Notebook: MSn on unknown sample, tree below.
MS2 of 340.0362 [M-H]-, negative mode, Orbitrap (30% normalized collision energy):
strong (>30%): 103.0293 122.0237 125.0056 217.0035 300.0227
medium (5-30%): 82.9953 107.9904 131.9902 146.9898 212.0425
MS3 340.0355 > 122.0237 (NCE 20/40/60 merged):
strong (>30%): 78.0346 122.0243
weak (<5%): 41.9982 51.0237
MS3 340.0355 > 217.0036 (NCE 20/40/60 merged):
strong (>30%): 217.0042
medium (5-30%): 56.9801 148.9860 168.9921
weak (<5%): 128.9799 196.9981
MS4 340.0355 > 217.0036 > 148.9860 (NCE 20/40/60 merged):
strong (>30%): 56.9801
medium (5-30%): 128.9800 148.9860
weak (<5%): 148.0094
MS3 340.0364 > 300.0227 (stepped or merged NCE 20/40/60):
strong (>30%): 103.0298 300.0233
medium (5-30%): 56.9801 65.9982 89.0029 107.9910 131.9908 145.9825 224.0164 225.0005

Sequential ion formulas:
C14H9F3N3O2S- -(C6H5NO2)-> C8H4F3N2S-
C14H9F3N3O2S- -(F2H2)-> C14H7FN3O2S-
formula: C14H10F3N3O2S
smiles: O=C(NN=C(CC(=O)c1cccs1)C(F)(F)F)c1cccnc1
